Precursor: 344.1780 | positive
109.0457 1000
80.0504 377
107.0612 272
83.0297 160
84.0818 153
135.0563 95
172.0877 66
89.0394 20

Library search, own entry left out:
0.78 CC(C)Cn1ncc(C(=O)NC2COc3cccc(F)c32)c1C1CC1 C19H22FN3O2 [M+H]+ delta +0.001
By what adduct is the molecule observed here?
[M+H]+
State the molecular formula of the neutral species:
C19H22FN3O2
Main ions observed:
109.0457 C7H6F+, 84.0818 C5H10N+
Identified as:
(3S)-1-(3-cyclopropyl-1H-pyrazole-4-carbonyl)-3-[(2-fluorophenyl)methoxy]piperidine
Annotated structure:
O=C(c1c[nH]nc1C1CC1)N1CCCC(OCc2ccccc2F)C1
MS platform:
Bruker timsTOF Pro 2
CE:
60 eV
CCS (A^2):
178.2
